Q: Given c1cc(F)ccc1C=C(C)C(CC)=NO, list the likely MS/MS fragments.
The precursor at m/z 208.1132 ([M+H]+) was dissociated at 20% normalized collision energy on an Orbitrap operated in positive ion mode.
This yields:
- 56.0494 (25)
- 84.0805 (6)
- 109.0446 (8)
- 123.0238 (53)
- 123.0601 (4)
- 135.0602 (16)
- 136.0680 (6)
- 140.0504 (5)
- 147.0602 (9)
- 162.0711 (30)
- 163.0915 (6)
- 175.0788 (8)
- 176.0868 (22)
- 190.1024 (50)
- 191.1102 (47)
- 208.1130 (100)
